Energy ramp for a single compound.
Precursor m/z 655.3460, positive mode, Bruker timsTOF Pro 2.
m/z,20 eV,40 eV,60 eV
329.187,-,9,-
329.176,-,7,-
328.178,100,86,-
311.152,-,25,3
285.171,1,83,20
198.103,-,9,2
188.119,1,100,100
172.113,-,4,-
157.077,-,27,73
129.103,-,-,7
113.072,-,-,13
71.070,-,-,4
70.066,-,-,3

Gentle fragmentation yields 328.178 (C17H22N5O2+) as the main ion, while stronger fragmentation makes 188.119 (C11H14N3+) the main ion.
1. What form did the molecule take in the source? [2M+H]+
2. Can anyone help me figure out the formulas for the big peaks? 328.178 C17H22N5O2+; 311.152 C17H19N4O2+; 285.171 C16H21N4O+; 188.119 C11H14N3+; 157.077 C10H9N2+; 113.072 C5H9N2O+
3. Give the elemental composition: C17H21N5O2
4. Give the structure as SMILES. CN(Cc1cc(-c2ccccc2)[nH]n1)C(=O)C1CCCN1C(N)=O
